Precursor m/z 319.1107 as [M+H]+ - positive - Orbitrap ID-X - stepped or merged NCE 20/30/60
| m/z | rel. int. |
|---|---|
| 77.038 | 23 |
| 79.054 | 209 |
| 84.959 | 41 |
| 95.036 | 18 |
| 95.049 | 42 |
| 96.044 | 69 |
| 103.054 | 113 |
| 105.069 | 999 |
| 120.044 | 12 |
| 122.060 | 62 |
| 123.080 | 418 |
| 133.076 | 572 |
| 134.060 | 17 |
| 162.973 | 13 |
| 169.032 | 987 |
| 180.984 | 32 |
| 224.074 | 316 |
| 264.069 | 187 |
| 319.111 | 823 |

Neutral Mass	318.1038
Precursor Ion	C16H19N2O3S+
Fragments	169.032 C8H9O2S+, 133.076 C8H9N2+, 105.069 C8H9+
Diagnostic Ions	77.038 = phenyl
Formula	C16H18N2O3S
Rdbe	9
Groups	sulfonamide; benzene ring; pyridine
Smiles	Cc1ccc(S(=O)(=O)N2CC(Oc3cccnc3)C2)cc1C
